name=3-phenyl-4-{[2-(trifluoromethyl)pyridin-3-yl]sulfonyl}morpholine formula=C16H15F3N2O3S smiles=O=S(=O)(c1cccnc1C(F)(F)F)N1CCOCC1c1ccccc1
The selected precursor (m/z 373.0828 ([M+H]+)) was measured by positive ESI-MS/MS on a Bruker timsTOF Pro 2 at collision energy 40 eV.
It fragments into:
91.055/28,103.030/13,105.071/14,119.050/8,128.032/65,134.097/9,136.038/10,144.082/9,146.022/34,147.030/17,148.038/63,161.046/8,162.092/100,164.033/20,186.999/72,213.014/43
CCS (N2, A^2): 170.0
